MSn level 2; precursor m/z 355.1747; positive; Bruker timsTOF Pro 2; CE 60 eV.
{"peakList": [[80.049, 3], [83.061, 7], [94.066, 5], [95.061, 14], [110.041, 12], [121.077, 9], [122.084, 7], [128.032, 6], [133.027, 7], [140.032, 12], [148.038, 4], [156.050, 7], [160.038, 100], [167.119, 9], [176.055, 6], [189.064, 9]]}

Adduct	[M+H]+
Formula	C17H21F3N4O
Smiles	Cn1nccc1C1OCCCC1CNCc1ccnc(C(F)(F)F)c1
